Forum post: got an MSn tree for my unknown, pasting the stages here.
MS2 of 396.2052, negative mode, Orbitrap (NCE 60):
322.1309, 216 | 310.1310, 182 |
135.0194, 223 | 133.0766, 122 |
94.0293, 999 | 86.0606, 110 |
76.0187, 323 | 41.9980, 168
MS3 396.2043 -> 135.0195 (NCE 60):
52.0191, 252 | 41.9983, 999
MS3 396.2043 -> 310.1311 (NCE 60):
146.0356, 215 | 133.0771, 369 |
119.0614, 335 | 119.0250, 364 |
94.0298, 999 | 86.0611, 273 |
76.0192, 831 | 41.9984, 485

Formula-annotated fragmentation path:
C21H26N5O3- -(C5H10O)-> C16H16N5O2-
So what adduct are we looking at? [M-H]-
Deduce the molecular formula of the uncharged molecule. C21H27N5O3
Structure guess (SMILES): CC1CN(c2ccc(NC(=O)c3ccc(N4CCOCC4)nc3)cn2)CC(C)O1
